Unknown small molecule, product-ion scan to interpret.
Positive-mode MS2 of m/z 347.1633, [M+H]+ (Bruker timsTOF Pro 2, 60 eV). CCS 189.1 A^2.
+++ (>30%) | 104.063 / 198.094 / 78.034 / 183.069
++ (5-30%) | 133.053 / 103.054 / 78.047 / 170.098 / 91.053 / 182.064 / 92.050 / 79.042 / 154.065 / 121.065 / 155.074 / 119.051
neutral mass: 346.1542
fragments: 198.094 C13H12NO+; 170.098 C12H12N+; 133.053 C6H5N4+; 104.063 C8H8+; 103.054 C8H7+; 91.053 C7H7+; 78.047 C6H6+; 78.034 C5H4N+
formula: C19H18N6O
rdbe: 14
groups: aniline nitrogen; benzene ring; pyridine; pyrazole; pyrimidine
smiles: CC(Nc1ncnc2c1cnn2C)c1ccc(Oc2cccnc2)cc1
